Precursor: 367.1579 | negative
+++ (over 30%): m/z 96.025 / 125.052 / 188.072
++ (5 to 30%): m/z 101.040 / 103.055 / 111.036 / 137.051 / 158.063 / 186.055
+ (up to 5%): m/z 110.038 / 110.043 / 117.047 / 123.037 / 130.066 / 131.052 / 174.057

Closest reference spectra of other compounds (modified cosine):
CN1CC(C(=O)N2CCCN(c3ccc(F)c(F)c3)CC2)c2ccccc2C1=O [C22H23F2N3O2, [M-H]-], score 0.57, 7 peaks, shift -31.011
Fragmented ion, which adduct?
[M-H]-
MolecularFormula:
C20H21FN4O2
What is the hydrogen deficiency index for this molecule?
12
Please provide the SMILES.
CN1CC(C(=O)N2CCN(c3cncc(F)c3)CC2)c2ccccc2C1=O
MS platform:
Bruker timsTOF Pro 2
Collision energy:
60 eV
CCS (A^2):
191.3
